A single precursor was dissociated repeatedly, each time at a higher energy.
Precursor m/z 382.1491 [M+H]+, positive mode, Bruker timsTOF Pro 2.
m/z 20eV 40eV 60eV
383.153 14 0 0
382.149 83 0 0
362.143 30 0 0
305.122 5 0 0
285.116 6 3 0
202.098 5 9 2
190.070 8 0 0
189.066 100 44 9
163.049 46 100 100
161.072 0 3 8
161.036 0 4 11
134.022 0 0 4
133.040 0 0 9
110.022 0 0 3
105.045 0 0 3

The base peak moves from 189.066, C10H9N2O2+, at the lowest energy to 163.049, C6H6F3N2+, at the highest.
Question: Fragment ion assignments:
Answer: 362.143 C17H18F2N5O2+, 189.066 C10H9N2O2+, 163.049 C6H6F3N2+, 161.036 C8H5N2O2+
Question: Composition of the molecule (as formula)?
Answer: C17H18F3N5O2
Question: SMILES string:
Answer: CCn1c(=O)[nH]c2cc(C(=O)N(C)Cc3cn(C)nc3C(F)(F)F)ccc21
